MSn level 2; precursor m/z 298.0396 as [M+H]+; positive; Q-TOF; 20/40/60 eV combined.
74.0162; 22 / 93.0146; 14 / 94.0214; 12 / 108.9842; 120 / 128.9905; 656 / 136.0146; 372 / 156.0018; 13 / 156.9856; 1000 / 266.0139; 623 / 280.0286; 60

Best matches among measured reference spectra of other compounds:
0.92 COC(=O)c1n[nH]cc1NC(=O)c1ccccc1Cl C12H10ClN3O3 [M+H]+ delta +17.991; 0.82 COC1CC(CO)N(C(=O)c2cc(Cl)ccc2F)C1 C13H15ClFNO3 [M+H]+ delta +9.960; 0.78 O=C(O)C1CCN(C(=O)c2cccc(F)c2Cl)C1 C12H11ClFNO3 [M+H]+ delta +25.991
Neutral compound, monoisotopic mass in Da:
297.0316
Predicted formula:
C12H9ClFN3O3
What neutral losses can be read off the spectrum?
CH4O (methanol) to 266.0139
Common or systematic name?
methyl 4-(3-chloro-4-fluorobenzamido)-1H-pyrazole-3-carboxylate
Structure, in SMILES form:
COC(=O)c1[nH]ncc1NC(=O)c1ccc(F)c(Cl)c1
